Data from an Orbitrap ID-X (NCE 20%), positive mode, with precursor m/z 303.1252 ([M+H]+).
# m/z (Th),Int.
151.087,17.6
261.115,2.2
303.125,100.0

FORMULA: C15H15FN4O2
SMILES: Cc1nnc(C2CCCN(c3nc4ccc(F)cc4o3)C2)o1
NAME: 6-fluoro-2-[3-(5-methyl-1,3,4-oxadiazol-2-yl)piperidin-1-yl]-1,3-benzoxazole
